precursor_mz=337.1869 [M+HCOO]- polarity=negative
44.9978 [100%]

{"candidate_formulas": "C14H28O6 (+0.4 ppm), C15H32OS2 (-2.6 ppm), C15H24N4O2 (-4.2 ppm), C11H20N10 (+5.0 ppm); 7 CHNOPSFCl formulas within 5 ppm", "formula": "C14H28O6", "class": "Fatty Acyls / Fatty acyl glycosides", "np_class": "Fatty acids > Fatty acyl glycosides > Fatty acyl glycosides of mono- and disaccharides", "groups": "alcohol, glycoside, long alkyl chain", "smiles": "OCC1OC(OCCCCCCCC)C(O)C(O)C1O", "instrument": "Orbitrap ID-X", "collision_energy": "NCE 60"}
